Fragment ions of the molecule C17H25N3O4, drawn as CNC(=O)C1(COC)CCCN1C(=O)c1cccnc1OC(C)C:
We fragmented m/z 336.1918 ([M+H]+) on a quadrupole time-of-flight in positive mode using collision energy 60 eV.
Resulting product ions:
strong (>30%): 94.0289 [C5H4NO+] 122.0240 [C6H4NO2+]
medium (5-30%): 66.0339 [C4H4N+] 114.0917 [C6H12NO+] 124.0384 [C6H6NO2+]
weak (<5%): 67.0181 [C4H3O+] 82.0654 [C5H8N+]
CCS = 174.3
